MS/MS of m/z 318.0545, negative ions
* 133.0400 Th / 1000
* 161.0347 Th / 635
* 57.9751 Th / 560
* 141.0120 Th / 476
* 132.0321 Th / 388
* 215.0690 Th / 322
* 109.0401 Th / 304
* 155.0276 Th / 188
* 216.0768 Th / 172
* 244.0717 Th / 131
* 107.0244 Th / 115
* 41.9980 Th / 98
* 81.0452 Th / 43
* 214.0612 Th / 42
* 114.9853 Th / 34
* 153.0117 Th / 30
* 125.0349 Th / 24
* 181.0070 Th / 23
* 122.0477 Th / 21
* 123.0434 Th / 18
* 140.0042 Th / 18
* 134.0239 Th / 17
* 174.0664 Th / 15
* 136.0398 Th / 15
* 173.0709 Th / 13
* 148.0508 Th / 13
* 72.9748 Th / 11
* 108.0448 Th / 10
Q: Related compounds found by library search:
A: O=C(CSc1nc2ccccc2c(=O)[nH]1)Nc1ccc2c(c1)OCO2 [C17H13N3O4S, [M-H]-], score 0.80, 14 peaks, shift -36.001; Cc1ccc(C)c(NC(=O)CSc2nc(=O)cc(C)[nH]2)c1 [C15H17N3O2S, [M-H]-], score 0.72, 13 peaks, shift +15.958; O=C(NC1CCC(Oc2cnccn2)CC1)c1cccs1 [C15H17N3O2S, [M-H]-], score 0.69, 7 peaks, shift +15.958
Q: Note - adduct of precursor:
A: [M-H]-
Q: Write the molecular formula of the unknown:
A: C14H13N3O4S
Q: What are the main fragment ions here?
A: 155.0276 C6H7N2OS-; 153.0117 C6H5N2OS-; 141.0120 C5H5N2OS-; 109.0401 C5H5N2O-; 107.0244 C5H3N2O-; 81.0452 C4H5N2-; 57.9751 CNS-; 41.9980 CNO-
Q: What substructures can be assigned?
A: amide, thioether, benzene ring, pyrimidine
Q: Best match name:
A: N-(1,3-benzodioxol-5-yl)-2-[(4-hydroxy-6-methyl-2-pyrimidinyl)sulfanyl]acetamide
Q: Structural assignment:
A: Cc1cc(=O)nc(SCC(=O)Nc2ccc3c(c2)OCO3)[nH]1
Q: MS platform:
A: Orbitrap ID-X
Q: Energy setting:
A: 60% (normalized)
